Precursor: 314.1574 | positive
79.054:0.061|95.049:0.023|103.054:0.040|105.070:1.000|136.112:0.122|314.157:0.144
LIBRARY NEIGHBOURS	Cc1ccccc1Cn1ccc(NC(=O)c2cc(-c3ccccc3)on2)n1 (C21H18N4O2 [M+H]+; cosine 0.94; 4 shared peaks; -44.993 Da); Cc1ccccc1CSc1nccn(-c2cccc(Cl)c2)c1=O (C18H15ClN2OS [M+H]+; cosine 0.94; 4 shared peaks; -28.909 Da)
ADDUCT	[M+H]+
NEUTRAL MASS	313.1500
CANDIDATE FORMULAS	C13H22F3NO4 (+0.1 ppm), C19H23NOS (+0.3 ppm), C11H25ClFN5S (-0.6 ppm), C11H19N7O4 (+0.9 ppm), C16H21F2NO3 (+3.7 ppm); 13 CHNOPSFCl formulas within 5 ppm
FORMULA	C19H23NOS
SMILES	Cc1cc(C)c(NC(=O)CSCc2ccccc2C)c(C)c1
INSTRUMENT	Orbitrap ID-X
COLLISION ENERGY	merged NCE 15/20/60
